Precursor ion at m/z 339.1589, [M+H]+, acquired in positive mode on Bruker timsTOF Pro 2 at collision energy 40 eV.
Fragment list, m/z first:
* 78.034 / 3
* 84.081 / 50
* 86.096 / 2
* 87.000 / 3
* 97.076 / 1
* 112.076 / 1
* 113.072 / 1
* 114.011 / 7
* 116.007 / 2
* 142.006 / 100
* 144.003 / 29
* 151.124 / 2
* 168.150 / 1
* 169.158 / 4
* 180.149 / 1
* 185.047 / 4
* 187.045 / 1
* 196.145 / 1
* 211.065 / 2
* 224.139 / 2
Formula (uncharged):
C16H23ClN4O2
Which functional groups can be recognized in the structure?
amide, lactam, tertiary amine, piperazine, aryl chloride
Elucidated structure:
Cn1cc(Cl)cc1C(=O)N1CCN(C2CCCCNC2=O)CC1
